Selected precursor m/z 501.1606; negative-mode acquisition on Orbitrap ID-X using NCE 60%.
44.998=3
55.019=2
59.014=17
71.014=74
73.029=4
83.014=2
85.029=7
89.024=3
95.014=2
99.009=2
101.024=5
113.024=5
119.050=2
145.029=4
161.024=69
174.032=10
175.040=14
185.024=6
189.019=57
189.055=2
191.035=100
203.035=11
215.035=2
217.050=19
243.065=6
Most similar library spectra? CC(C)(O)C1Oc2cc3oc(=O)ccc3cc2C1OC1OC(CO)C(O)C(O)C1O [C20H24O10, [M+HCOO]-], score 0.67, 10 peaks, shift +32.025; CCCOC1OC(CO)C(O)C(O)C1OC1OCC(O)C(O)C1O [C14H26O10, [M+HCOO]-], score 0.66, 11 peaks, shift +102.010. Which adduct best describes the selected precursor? [M+HCOO]-. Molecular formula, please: C21H28O11. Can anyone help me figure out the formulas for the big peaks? 217.050 C12H9O4-; 203.035 C11H7O4-; 175.040 C10H7O3-; 174.032 C10H6O3-; 161.024 C9H5O3-; 85.029 C4H5O2-; 71.014 C3H3O2-; 59.014 C2H3O2-. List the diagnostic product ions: 113.024 = hexuronic-acid or hexose ring fragment; 59.014 = acetate or sugar cross-ring ion. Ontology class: Fatty Acyls / Fatty acyl glycosides. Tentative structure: COc1cc2oc(=O)ccc2cc1C(OC1OC(CO)C(O)C(O)C1O)C(O)C(C)(C)O.
